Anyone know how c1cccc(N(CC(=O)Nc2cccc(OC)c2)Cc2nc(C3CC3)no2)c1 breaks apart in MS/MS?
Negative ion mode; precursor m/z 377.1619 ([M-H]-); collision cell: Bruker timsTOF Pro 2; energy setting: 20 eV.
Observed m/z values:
- 107.037 4
- 111.020 14
- 118.066 22
- 122.061 88
- 132.044 8
- 147.055 3
- 161.072 4
- 164.071 38
- 177.066 5
- 187.051 38
- 239.120 3
- 255.114 42
- 267.114 32
- 282.125 7
- 310.120 82
- 377.163 100
